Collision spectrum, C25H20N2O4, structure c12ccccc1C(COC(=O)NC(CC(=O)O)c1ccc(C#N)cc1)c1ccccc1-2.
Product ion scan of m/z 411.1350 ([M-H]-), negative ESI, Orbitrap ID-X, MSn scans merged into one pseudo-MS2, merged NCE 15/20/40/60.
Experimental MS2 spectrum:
# dominant [> 30 %]
41.9983, 102.0350, 128.0506, 189.0663
# intermediate [5–30 %]
126.0350, 143.0615, 145.0770, 215.0454
# minor [≤ 5 %]
59.0137
